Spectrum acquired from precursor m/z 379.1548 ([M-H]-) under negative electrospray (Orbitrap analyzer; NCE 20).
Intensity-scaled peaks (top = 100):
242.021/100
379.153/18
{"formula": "C23H24O5", "smiles": "CC(C)=CCCC(C)=CCOc1ccc2oc3cc(O)cc(O)c3c(=O)c2c1", "name": "7-[(2E)-3,7-dimethylocta-2,6-dienoxy]-1,3-dihydroxyxanthen-9-one", "main_family": "Hypericaceae"}
